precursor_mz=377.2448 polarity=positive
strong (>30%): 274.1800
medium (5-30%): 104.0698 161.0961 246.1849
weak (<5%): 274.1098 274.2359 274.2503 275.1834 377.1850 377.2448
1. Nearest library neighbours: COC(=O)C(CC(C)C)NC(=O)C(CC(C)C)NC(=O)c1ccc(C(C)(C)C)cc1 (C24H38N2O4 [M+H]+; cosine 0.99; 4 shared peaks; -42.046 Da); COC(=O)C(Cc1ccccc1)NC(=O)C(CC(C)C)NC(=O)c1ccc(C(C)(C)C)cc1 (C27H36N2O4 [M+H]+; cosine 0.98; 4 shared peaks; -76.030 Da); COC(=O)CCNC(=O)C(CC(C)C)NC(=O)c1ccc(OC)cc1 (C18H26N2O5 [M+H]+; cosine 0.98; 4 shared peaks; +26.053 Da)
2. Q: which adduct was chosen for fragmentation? [M+H]+
3. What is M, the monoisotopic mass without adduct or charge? 376.2362
4. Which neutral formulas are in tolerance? C24H31F3 (-0.7 ppm), C21H38ClFS (+2.2 ppm), C21H32N2O4 (+3.5 ppm), C19H34F2N2OS (+4.1 ppm); 16 CHNOPSFCl formulas within 5 ppm
5. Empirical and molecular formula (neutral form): C21H32N2O4
6. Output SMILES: C(C(C)C)C(NC(=O)c1ccc(C(C)(C)C)cc1)C(=O)NCCC(=O)OC
7. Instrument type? Orbitrap ID-X
8. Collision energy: NCE 15%
